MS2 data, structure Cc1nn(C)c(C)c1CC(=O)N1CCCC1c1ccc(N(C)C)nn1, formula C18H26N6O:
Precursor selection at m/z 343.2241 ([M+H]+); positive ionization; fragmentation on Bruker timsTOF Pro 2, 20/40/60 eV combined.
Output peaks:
123.092 28 C7H11N2+ / 124.090 7 / 131.061 6 C8H7N2+ / 132.073 13 / 133.078 16 C8H9N2+ / 160.088 6 C9H10N3+ / 161.095 18 / 164.119 6 C9H14N3+ / 176.119 100 C10H14N3+ / 193.145 17 C10H17N4+ / 343.225 91 C18H27N6O+
